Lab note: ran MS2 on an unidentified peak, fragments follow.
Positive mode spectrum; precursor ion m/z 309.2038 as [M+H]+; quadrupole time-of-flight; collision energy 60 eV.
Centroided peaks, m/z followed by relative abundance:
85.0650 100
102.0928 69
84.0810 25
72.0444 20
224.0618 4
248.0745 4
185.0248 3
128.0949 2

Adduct [M+H]+ -> M = 309.2038 - 1.0073 = 308.1965 Da
Of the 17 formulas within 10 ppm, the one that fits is C14H24N6O2 (+1.5 ppm, RDBE 6).
Subformula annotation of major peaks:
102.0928 C5H12NO+, loss of C9H13N5O
85.0650 C5H9O+, loss of C9H16N6O
84.0810 C5H10N+, loss of C9H15N5O2
72.0444 C3H6NO+, loss of C11H19N5O
Cleavage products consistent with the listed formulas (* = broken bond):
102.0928 *NC(=O)CC(C)C
85.0650 *C(=O)CC(C)C
The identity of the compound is n1nnn(C2CC2)c1C(C)NC(=O)CCNC(=O)CC(C)C, formula C14H24N6O2.
